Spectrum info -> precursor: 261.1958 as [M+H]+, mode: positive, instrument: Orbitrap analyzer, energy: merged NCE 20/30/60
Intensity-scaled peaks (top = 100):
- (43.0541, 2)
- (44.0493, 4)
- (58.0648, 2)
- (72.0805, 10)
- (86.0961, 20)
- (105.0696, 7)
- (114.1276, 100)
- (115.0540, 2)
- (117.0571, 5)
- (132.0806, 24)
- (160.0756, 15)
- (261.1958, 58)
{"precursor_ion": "C16H25N2O+", "formula": "C16H24N2O", "rdbe": "6", "class": "Organoheterocyclic compounds > Indoles and derivatives > Indolines", "groups": "lactam, tertiary amine, benzene ring", "smiles": "CCCN(CCC)CCc1cccc2c1CC(=O)N2", "name": "ropinirole"}
